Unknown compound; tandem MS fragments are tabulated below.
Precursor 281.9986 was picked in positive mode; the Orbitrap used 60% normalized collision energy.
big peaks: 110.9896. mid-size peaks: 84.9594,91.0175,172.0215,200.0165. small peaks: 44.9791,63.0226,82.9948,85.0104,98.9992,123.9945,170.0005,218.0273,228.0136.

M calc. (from [M+H]+): 281.9986 - 1.0073 = 280.9913 Da
Taking C12H8ClNO3S from the 26 candidates at 5 ppm (-0.1 ppm error, RDBE 9).
Product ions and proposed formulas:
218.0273 C11H8NO2S+, loss of CHClO
200.0165 C11H6NOS+, loss of CH3ClO2
172.0215 C10H6NS+, loss of C2H3ClO3
110.9896 C5H3OS+, loss of C7H6ClNO2
91.0175 C6H3O+, loss of C6H6ClNO2S
Give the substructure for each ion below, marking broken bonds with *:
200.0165 *c1ccc(*)c(NC(=O)c2cccs2)c1
110.9896 *C(=O)c1cccs1
What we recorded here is 4-chloro-3-(thiophene-2-amido)benzoic acid, with formula C12H8ClNO3S and SMILES O=C(O)c1ccc(Cl)c(NC(=O)c2cccs2)c1.
